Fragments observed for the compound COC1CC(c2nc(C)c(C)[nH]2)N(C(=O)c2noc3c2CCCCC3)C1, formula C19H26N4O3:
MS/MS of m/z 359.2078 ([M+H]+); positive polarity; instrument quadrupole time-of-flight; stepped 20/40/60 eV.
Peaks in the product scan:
strong (>30%): 147.0925 359.2082
medium (5-30%): 123.0926 164.0714 190.0981 327.1826
weak (<5%): 91.0550 132.0688 134.0859 135.0919 151.0872 219.1139 237.1246 263.1399
CCS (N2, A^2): 190.8
